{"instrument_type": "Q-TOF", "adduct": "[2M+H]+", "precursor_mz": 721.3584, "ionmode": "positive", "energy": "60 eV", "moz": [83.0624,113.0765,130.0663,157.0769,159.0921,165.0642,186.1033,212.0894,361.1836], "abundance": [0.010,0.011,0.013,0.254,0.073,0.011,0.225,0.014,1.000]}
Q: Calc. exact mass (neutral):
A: 360.1762
Q: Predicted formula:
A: C19H22F2N4O
Q: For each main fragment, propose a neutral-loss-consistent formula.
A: 361.1836 C19H23F2N4O+; 159.0921 C10H11N2+; 157.0769 C7H10FN2O+
Q: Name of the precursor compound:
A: N-[4-(difluoromethyl)cyclohexyl]-1-phenyl-1H,4H,5H,6H-pyrrolo[3,4-c]pyrazole-5-carboxamide
Q: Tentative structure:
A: C(=O)(NC1CCC(C(F)F)CC1)N1Cc2cnn(-c3ccccc3)c2C1
